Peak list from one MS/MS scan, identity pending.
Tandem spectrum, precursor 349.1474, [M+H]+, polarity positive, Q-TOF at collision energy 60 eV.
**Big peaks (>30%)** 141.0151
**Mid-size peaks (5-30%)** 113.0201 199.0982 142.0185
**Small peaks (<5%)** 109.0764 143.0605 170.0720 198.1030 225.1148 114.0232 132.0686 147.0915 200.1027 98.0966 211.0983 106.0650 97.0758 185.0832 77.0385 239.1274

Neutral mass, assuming [M+H]+: 349.1474 - 1.0073 = 348.1401 Da.
Entry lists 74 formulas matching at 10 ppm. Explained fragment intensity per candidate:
C17H18F2N4O2 +1.0 ppm, 100%
C12H16N10O3 -1.6 ppm, 95%
C15H23F2N2O3P -3.8 ppm, 98%
C16H23ClF2N2O2 -4.3 ppm, 98%
C10H15F3N10O +5.4 ppm, 95%
We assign C17H18F2N4O2, which fits the MS/MS peaks best (+1.0 ppm; RDBE = 10).
Assigned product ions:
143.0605 C9H7N2+, loss of C8H12F2N2O2
141.0151 C7H3F2O+, loss of C10H16N4O
113.0201 C6H3F2+, loss of C11H16N4O2
109.0764 C6H9N2+, loss of C11H10F2N2O2
Here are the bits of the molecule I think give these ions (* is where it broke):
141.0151 *C(=O)c1c(F)cccc1F
113.0201 *c1c(F)cccc1F
109.0764 *C(*)c1cnn(C)c1C
Verdict: Cc1c(C2CN(C(=O)c3c(F)cccc3F)CC2C(N)=O)cnn1C (formula C17H18F2N4O2).
